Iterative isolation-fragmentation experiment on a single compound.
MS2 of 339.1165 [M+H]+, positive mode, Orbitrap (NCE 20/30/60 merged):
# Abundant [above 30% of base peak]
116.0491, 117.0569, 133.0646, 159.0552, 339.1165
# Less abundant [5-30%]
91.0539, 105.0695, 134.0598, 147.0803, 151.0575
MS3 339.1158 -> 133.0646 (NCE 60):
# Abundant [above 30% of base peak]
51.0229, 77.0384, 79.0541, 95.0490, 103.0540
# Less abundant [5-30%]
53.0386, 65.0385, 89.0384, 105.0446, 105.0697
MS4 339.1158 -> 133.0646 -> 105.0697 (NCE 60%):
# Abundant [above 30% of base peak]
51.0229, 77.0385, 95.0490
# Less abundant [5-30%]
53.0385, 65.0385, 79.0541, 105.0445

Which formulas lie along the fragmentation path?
C19H19N2O2S+ -(C10H10N2OS)-> C9H9O+ -(CO)-> C8H9+
Formula: C19H18N2O2S
Smiles: Cc1ccc(C)c(C(=O)CSc2nnc(-c3ccccc3C)o2)c1
Name: 1-(2,5-dimethylphenyl)-2-{[5-(2-methylphenyl)-1,3,4-oxadiazol-2-yl]sulfanyl}ethanone
